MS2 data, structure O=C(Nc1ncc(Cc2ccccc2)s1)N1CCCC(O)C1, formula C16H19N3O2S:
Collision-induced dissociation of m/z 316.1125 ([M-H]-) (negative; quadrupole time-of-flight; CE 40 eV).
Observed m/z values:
strong, 30-100%: m/z 97.994 [C3H2N2S-] / 168.078 / 189.049 [C10H9N2S-]
medium, 5-30%: m/z 98.062 [C5H8NO-] / 150.068 / 155.061 / 162.037 / 188.043 / 298.103 [C16H16N3OS-] / 316.108
weak, 0-5%: m/z 82.016 [C3H2N2O-] / 96.047 [C5H6NO-] / 128.052 / 133.010 / 135.027 / 187.036
CCS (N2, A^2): 183.0
